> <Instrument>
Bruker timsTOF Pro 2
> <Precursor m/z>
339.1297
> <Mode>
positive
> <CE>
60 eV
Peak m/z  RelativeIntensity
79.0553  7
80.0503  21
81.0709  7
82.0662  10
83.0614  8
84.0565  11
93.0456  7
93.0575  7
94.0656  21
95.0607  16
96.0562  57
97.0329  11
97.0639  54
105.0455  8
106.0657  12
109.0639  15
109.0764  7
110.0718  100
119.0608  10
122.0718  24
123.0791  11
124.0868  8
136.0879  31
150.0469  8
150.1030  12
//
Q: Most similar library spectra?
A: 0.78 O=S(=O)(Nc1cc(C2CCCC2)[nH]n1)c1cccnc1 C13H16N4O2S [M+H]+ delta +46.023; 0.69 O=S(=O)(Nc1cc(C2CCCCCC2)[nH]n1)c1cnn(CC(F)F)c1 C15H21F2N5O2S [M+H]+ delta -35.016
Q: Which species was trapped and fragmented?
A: [M+H]+
Q: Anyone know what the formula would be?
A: C15H19FN4O2S
Q: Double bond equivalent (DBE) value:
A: 8
Q: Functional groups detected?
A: sulfonamide, pyridine, pyrazole, aryl fluoride
Q: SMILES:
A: O=S(=O)(Nc1cc(C2CCCCCC2)[nH]n1)c1cncc(F)c1
Q: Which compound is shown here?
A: N-(5-cycloheptyl-1H-pyrazol-3-yl)-5-fluoropyridine-3-sulfonamide
